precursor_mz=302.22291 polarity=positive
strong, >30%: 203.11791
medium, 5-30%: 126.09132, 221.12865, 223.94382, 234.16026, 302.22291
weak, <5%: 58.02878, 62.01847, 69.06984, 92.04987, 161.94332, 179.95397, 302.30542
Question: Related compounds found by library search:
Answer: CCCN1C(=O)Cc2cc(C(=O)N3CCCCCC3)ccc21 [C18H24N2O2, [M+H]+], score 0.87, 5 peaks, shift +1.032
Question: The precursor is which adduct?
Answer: [M+H]+
Question: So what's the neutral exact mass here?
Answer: 301.2154
Question: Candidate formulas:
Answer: C18H27N3O (+0.7 ppm), C8H25F2N9O (+2.1 ppm), C15H28FN3O2 (-3.1 ppm), C16H32NO2P (-4.8 ppm)
Question: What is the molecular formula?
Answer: C18H27N3O
Question: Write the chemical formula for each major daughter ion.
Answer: 234.16026 C13H20N3O+, 203.11791 C12H15N2O+, 126.09132 C7H12NO+, 69.06984 C5H9+
Question: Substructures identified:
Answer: urea; pyridine; piperidine
Question: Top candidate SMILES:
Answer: CN(C(=O)N1CCC(Cc2cccnc2)CC1)C1CCCC1
Question: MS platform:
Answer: Orbitrap ID-X
Question: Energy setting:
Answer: NCE 20
